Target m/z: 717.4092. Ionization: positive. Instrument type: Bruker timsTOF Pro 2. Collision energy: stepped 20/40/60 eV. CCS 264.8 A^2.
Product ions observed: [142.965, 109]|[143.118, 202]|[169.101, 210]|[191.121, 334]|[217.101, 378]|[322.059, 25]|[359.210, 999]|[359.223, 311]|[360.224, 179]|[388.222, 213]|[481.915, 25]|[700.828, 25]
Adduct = [2M+H]+
Formula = C19H26N4O3
Precursor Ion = C38H53N8O6+
Smiles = CC(=O)NC1CCCN(C(=O)NC2CC(C)N(c3ccccc3)C2=O)C1
